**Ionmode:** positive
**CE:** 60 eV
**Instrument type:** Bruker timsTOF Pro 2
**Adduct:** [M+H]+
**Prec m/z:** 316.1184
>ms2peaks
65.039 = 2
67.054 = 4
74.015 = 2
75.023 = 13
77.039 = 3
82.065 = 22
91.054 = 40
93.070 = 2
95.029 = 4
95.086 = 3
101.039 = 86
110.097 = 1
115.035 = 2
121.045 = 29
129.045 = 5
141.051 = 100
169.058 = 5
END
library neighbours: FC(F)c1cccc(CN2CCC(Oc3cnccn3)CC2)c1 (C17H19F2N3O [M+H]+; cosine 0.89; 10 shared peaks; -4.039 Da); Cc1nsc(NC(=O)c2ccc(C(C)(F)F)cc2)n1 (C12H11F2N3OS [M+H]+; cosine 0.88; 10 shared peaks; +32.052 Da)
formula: C15H19F2NO2S
diagnostic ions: 77.039 = phenyl
groups: sulfonamide, benzene ring, pyrrolidine
smiles: CC(F)(F)c1ccc(S(=O)(=O)N2CCC3CCCC32)cc1
